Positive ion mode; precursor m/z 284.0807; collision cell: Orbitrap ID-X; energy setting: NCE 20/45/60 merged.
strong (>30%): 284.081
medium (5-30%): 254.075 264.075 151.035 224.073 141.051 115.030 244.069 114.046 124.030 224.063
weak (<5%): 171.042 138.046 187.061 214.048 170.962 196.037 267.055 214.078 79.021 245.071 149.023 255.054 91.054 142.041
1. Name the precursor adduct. [M+H-H2O]+
2. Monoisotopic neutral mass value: 301.0838
3. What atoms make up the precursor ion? C13H10F4N3+
4. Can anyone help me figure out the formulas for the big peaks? 264.075 C13H9F3N3+, 244.069 C13H8F2N3+, 151.035 C9H5F2+, 141.051 C8H7F2+, 114.046 C4H5FN3+
5. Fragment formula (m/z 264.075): C13H9F3N3+
6. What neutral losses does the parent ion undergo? FH (hydrogen fluoride) to 264.075
7. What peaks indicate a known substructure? 91.054 = benzyl/tropylium
8. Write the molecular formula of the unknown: C13H11F4N3O
9. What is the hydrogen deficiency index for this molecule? 8
10. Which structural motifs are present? alcohol, benzene ring, pyrimidine, trifluoromethyl, aryl fluoride
11. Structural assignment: OC(CNc1ncc(F)cn1)c1ccc(C(F)(F)F)cc1
12. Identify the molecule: 2-[(5-fluoropyrimidin-2-yl)amino]-1-[4-(trifluoromethyl)phenyl]ethan-1-ol
